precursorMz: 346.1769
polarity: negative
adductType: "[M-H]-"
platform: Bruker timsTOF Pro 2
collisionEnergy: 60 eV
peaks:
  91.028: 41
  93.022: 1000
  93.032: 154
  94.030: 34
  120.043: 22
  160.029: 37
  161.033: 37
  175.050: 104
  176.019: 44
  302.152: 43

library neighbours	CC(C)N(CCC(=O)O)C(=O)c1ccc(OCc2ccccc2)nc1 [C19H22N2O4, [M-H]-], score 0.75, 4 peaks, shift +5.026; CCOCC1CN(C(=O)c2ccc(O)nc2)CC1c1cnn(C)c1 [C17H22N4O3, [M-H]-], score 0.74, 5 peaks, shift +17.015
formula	C18H25N3O4
fragments	175.050 C9H7N2O2-, 93.022 C5H3NO-, 91.028 C5H3N2-
rdbe	8
groups	amide; lactam; pyridine
smiles	CC(C)Oc1cncc(C(=O)NC2CCN(C3CCOCC3)C2=O)c1
